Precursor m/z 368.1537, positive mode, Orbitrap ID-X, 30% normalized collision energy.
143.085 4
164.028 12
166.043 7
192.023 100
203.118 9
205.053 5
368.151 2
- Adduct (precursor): [M+H]+
- MolecularFormula: C19H21N5OS
- Write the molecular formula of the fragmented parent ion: C19H22N5OS+
- Main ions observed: 203.118 C12H15N2O+, 192.023 C8H6N3OS+, 164.028 C7H6N3S+
- SMILES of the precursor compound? n1cc(C(=O)N2CC(CN)C(c3ccccc3)C2)sc1-c1cnn(C)c1
